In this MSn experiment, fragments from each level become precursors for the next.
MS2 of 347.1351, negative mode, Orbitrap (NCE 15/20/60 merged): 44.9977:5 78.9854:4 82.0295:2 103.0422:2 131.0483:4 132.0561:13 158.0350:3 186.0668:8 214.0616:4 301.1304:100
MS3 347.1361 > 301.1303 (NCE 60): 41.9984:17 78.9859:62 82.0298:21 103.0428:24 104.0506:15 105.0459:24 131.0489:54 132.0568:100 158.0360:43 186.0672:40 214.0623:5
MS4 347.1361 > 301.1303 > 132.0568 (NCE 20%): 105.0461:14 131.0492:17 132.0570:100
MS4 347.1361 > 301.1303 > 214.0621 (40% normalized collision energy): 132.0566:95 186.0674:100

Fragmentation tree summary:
C16H19N4O5- -(CH2O2)-> C15H17N4O3- -(C8H11NO3)-> C7H6N3-
C16H19N4O5- -(CH2O2)-> C15H17N4O3- -(C4H9NO)-> C11H8N3O2-
- Which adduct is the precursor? [M+HCOO]-
- Which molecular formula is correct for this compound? C15H18N4O3
- SMILES: C1(C(=O)Nc2ccc3[nH]ncc3c2)CC(=O)N(CCOC)C1
